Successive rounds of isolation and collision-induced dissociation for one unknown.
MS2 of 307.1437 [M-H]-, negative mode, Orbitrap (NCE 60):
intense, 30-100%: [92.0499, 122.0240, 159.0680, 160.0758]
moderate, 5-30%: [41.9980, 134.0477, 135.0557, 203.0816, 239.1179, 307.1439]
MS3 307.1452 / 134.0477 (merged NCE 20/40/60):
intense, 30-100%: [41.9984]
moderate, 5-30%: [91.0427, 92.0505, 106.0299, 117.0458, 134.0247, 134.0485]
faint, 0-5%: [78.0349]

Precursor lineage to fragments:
C19H19N2O2-, minus C12H13O gives C7H6N2O-
Neutral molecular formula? C19H20N2O2
Write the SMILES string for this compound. CC(NC(=O)c1ccc(NC(=O)C2CC2)cc1)c1ccccc1
